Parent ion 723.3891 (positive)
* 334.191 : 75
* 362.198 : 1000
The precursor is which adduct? [2M+H]+
What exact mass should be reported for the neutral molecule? 361.1903
Predicted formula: C21H23N5O
Which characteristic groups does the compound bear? amide, benzene ring, imidazole, alkyne
Structure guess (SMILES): C#CCCC1(CCC(=O)Nc2ccc(-c3cn4c(n3)CCCC4)cc2)N=N1
Instrument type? Bruker timsTOF Pro 2
CE: 20 eV
CCS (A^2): 275.1
